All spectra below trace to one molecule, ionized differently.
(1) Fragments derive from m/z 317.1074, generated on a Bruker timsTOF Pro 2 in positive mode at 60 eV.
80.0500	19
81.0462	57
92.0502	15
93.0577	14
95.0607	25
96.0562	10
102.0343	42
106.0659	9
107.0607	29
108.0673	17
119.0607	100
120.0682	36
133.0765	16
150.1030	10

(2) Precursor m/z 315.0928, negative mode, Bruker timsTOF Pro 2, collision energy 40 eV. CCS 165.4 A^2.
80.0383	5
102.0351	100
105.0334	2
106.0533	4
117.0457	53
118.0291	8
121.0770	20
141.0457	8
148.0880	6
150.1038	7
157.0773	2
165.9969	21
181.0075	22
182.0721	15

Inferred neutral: 316.1001 from 317.1074 as [M+H]+, 316.1001 from 315.0928 as [M-H]-
Composition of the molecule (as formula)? C15H16N4O2S. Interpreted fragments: from the [M-H]- precursor, 181.0075 C7H5N2O2S-; 165.9969 C7H4NO2S-; 121.0770 C7H9N2-; 117.0457 C7H5N2-; 102.0351 C7H4N-. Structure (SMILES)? N#Cc1ccccc1S(=O)(=O)N1CCCC(c2ccn[nH]2)C1.
